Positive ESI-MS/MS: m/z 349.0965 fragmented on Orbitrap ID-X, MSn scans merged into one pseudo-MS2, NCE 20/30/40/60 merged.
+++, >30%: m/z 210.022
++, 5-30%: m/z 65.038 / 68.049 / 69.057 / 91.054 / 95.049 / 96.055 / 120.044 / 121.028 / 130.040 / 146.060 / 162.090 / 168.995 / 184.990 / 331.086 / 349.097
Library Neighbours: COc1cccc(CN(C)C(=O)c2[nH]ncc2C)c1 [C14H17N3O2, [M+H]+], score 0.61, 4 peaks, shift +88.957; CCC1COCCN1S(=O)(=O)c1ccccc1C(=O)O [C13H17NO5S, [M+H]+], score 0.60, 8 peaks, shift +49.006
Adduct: [M+H]+
Formula: C15H16N4O4S
Fragments: 210.022 C9H8NO3S+; 162.090 C8H10N4+; 121.028 C7H5O2+; 96.055 C4H6N3+; 68.049 C4H6N+
Smiles: O=C(O)c1ccccc1S(=O)(=O)N1CCN(c2cnccn2)CC1
